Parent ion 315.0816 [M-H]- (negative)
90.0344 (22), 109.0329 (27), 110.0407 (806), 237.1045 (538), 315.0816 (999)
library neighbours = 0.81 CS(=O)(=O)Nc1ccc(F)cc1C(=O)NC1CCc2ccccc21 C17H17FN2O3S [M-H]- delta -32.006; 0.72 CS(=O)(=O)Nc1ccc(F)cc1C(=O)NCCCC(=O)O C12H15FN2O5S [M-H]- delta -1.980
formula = C13H17FN2O4S
smiles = CS(=O)(=O)Nc1ccc(F)cc1C(=O)NC1CCOCC1
instrument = Orbitrap ID-X
collision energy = NCE 20/45/60 merged
